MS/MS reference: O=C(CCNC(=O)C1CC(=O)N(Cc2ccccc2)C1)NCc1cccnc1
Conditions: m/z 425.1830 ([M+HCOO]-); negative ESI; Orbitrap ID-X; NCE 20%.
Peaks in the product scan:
strong (>30%): 379.1756
medium (5-30%): 161.0707 217.0969 260.1025
weak (<5%): 44.9975
